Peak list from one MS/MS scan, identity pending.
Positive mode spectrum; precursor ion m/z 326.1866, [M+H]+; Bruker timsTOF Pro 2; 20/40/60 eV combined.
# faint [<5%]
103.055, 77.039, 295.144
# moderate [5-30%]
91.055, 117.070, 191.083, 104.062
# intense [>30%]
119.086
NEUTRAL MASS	325.1790
PRECURSOR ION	C19H24N3O2+
FRAGMENTS	119.086 C9H11+; 117.070 C9H9+; 91.055 C7H7+
DIAGNOSTIC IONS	91.055 = benzyl/tropylium; 77.039 = phenyl
FORMULA	C19H23N3O2
RDBE	10
GROUPS	amide; urea; benzene ring
NAME	3-[({[(4-ethylphenyl)methyl]carbamoyl}amino)methyl]-N-methylbenzamide
SMILES	CCc1ccc(CNC(=O)NCc2cccc(C(=O)NC)c2)cc1
